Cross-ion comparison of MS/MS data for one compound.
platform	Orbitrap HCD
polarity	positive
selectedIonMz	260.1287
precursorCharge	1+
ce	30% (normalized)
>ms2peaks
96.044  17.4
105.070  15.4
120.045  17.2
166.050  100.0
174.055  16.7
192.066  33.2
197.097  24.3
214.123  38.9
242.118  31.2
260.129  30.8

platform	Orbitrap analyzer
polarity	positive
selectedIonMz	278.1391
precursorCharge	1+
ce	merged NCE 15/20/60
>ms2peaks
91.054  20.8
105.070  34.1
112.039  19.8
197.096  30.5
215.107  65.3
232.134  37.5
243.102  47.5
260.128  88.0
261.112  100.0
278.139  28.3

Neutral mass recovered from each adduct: 277.1320 from 260.1287 as [M+H-H2O]+, 277.1318 from 278.1391 as [M+H]+.
FORMULA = C15H19NO4
FRAGMENTS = from the [M+H-H2O]+ precursor, 242.118 C15H16NO2+; 214.123 C14H16NO+; 197.097 C14H13O+; 192.066 C10H10NO3+; 166.050 C8H8NO3+
NAME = Pinthunamide
SMILES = CC(=CC(=O)CC12C(=O)OC3(C)CCC1CC32)C(N)=O
